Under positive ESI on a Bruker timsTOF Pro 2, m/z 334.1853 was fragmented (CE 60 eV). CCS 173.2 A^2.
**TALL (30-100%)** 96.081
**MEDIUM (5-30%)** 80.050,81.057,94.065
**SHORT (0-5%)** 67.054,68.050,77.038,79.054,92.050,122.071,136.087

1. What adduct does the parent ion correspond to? [M+H]+
2. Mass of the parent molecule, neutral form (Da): 333.1776
3. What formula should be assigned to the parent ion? C14H23F3N5O+
4. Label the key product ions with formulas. 96.081 C6H10N+; 94.065 C6H8N+; 80.050 C5H6N+; 79.054 C6H7+; 68.050 C4H6N+
5. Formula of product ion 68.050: C4H6N+
6. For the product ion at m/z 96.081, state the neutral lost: C8H13F3N4O
7. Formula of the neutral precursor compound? C14H22F3N5O
8. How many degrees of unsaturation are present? 5
9. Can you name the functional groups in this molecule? amide, tertiary amine, piperidine, trifluoromethyl
10. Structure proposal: CCn1cnnc1C1CCN(CC(=O)N(C)CC(F)(F)F)CC1
11. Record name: 2-[4-(4-ethyl-4H-1,2,4-triazol-3-yl)piperidin-1-yl]-N-methyl-N-(2,2,2-trifluoroethyl)acetamide
